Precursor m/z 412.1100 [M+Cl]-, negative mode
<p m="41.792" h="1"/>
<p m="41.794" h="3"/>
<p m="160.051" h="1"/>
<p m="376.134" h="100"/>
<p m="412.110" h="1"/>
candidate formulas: C18H23N3O4S (-0.9 ppm), C14H27F3NO3PS (+1.2 ppm), C17H26F2NO2PS (+4.3 ppm), C22H15N7 (+4.5 ppm), C14H30F2NO2PS2 (-4.7 ppm); 51 CHNOPSFCl formulas within 5 ppm
formula: C18H23N3O4S
groups: amide; sulfone; benzene ring; pyrazole
smiles: N(C(=O)c1cc(S(C)(=O)=O)ccc1CC)c1cc(C2CCOCC2)[nH]n1
instrument: Orbitrap ID-X
collision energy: NCE 15%
